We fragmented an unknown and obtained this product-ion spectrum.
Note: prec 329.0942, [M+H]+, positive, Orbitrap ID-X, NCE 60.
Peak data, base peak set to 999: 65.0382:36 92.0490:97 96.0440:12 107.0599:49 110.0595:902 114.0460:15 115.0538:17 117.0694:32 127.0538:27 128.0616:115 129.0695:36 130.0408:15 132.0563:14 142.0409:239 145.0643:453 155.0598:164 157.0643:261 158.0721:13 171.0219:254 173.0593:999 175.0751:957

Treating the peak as [M+H]+ leaves a neutral of 329.0942 - 1.0073 = 328.0869 Da.
Got 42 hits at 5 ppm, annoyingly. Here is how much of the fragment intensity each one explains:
C11H17N6O2PS -0.6 ppm, 100%
C10H13FN8O2S +0.9 ppm, 100%
C17H16N2O3S -3.8 ppm, 100%
Result: C17H16N2O3S (-3.8 ppm, RDBE 11). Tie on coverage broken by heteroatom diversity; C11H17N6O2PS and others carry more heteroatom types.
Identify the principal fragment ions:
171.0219 C6H7N2O2S+, loss of C11H10O
145.0643 C10H9O+, loss of C7H8N2O2S
129.0695 C10H9+, loss of C7H8N2O3S
128.0616 C10H8+, loss of C7H9N2O3S
117.0694 C9H9+, loss of C8H8N2O3S
107.0599 C6H7N2+, loss of C11H10O3S
92.0490 C6H6N+, loss of C11H11NO3S
The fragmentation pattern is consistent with COc1ccc(S(=O)(=O)NCc2ccccn2)c2ccccc12, formula C17H16N2O3S.
